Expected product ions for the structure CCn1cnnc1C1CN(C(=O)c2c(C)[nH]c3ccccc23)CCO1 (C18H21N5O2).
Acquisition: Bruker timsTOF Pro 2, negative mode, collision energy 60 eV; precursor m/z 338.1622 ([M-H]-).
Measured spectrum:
strong (>30%): 130.0667 [C9H8N-]
medium (5-30%): 82.0422 [C3H4N3-] 123.0679 [C5H7N4-] 129.0580 [C9H7N-]
weak (<5%): 69.0465 84.0446 [C4H6NO-] 107.0379
CCS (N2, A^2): 175.7
